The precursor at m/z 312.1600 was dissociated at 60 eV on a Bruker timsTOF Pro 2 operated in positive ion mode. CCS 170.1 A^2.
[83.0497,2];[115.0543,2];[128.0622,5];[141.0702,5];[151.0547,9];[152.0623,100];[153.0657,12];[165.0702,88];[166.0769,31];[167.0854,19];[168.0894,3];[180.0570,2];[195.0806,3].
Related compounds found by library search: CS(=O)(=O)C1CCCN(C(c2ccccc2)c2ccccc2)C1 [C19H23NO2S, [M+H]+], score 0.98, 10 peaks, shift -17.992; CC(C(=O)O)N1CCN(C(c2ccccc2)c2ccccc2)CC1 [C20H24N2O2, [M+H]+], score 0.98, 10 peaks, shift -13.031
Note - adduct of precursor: [M+H]+
Formula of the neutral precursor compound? C19H21NO3
Major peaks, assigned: 195.0806 C14H11O+, 167.0854 C13H11+, 165.0702 C13H9+, 152.0623 C12H8+, 151.0547 C12H7+
What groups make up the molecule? amide, alcohol, benzene ring
Compound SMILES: Cc1ccccc1-c1ccccc1C(=O)NC1CCOCC1O
